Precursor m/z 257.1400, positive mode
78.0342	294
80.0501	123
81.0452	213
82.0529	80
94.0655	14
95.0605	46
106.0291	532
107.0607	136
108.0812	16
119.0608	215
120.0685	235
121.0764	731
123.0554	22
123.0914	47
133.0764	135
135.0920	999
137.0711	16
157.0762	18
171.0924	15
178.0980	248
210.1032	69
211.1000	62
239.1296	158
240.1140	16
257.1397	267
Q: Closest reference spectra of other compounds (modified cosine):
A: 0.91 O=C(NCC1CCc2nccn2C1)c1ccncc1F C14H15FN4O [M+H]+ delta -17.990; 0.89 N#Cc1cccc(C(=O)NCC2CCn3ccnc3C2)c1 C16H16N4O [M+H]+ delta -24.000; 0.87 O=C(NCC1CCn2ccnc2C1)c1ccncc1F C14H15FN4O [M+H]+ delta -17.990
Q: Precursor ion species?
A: [M+H]+
Q: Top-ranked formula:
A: C14H16N4O
Q: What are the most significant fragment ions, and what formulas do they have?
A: 178.0980 C9H12N3O+; 135.0920 C8H11N2+; 121.0764 C7H9N2+; 106.0291 C6H4NO+; 78.0342 C5H4N+
Q: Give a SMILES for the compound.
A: C1(CNC(=O)c2ccncc2)CCn2ccnc2C1
Q: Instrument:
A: Bruker timsTOF Pro 2
Q: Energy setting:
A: 40 eV
Q: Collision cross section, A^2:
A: 161.6
